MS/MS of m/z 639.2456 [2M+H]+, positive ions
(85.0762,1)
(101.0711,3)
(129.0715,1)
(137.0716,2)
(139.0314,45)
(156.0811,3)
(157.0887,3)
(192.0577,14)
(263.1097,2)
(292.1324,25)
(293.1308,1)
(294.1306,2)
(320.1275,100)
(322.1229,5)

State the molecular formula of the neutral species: C15H18ClN5O. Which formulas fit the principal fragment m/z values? 320.1275 C15H19ClN5O+; 292.1324 C14H19ClN5+; 139.0314 C8H8Cl+. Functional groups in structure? lactam, tertiary amine, benzene ring, piperazine, aryl chloride. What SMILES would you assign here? Cc1cc(Cl)ccc1Cn1cc(CN2CCNC(=O)C2)nn1. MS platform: Bruker timsTOF Pro 2. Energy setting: stepped 20/40/60 eV. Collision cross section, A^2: 239.4.
